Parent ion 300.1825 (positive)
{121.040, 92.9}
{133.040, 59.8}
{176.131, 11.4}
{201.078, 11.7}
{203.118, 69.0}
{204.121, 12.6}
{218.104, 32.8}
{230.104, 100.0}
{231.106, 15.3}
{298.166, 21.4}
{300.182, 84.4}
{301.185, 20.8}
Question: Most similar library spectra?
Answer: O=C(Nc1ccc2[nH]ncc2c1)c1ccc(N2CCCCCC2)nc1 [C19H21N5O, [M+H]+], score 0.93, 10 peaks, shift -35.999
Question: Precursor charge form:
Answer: [M+H]+
Question: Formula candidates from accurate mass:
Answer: C16H21N5O (+2.0 ppm), C16H29NS2 (+3.6 ppm), C11H21F4N5 (+6.4 ppm), C13H25N5OS (-9.2 ppm), C10H26ClN5O3 (+9.4 ppm); 17 CHNOPSFCl formulas within 10 ppm
Question: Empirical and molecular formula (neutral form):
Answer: C16H21N5O
Question: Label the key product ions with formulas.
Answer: 230.104 C11H12N5O+, 203.118 C12H15N2O+, 121.040 C6H5N2O+
Question: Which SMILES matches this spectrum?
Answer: Cn1cc(NC(=O)c2ccc(N3CCCCCC3)nc2)cn1
Question: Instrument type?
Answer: Bruker timsTOF Pro 2
Question: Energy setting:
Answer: 40 eV
Question: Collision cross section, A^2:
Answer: 179.9
